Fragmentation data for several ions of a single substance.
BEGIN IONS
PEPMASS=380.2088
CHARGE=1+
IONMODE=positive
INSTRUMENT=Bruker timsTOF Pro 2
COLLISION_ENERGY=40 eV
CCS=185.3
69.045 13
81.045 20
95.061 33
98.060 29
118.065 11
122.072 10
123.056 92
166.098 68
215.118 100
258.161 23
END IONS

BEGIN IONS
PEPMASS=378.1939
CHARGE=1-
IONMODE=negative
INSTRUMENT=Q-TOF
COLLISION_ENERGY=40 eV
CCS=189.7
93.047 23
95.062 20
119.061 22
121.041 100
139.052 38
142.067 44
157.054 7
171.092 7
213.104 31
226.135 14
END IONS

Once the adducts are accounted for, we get 379.2015 from 380.2088 as [M+H]+; 379.2012 from 378.1939 as [M-H]-.
Top-ranked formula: C21H25N5O2
Fragment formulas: from the [M+H]+ precursor, 215.118 C13H15N2O+; 166.098 C8H12N3O+; 123.056 C6H7N2O+; 98.060 C5H8NO+; 95.061 C5H7N2+
Exam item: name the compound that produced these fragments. 1-[3-(3,5-dimethyl-1-phenyl-1H-pyrazol-4-yl)morpholin-4-yl]-3-(1H-imidazol-2-yl)propan-1-one
Please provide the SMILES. Cc1nn(-c2ccccc2)c(C)c1C1COCCN1C(=O)CCc1ncc[nH]1
